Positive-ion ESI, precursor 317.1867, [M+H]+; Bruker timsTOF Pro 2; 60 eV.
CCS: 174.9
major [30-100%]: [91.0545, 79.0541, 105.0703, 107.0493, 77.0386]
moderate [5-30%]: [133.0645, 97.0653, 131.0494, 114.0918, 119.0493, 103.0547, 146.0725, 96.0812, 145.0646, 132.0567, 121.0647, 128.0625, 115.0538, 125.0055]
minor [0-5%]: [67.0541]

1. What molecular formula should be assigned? C18H24N2O3
2. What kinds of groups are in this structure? urea; benzene ring
3. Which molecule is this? 1-[(2-cyclobutoxyphenyl)methyl]-3-{7-oxabicyclo[2.2.1]heptan-2-yl}urea
4. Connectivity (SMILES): O=C(NCc1ccccc1OC1CCC1)NC1CC2CCC1O2
